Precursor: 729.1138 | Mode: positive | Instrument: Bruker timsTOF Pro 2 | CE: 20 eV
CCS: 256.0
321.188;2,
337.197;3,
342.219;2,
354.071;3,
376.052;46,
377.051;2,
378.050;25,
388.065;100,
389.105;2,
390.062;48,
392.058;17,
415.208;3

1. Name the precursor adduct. [2M+Na]+
2. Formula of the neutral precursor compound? C16H20BrNO3
